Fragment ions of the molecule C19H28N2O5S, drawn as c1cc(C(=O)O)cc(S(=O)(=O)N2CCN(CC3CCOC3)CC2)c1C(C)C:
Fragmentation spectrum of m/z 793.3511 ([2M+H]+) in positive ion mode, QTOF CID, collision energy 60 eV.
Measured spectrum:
strong (>30%): 397.1788 [C19H29N2O5S+]
medium (5-30%): 99.0933 [C5H11N2+]
weak (<5%): 170.1402 [C9H18N2O+] 313.1182
